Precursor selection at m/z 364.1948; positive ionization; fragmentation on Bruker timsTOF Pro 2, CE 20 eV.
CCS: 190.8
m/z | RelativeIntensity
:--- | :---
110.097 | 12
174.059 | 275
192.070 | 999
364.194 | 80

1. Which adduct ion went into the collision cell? [M+H]+
2. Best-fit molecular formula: C20H29NO3S
3. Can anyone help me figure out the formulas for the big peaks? 192.070 C7H14NO3S+; 174.059 C7H12NO2S+
4. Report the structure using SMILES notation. O=S1(=O)CCC(O)(CN2CC3(CCCCC3)C2c2ccccc2)CC1
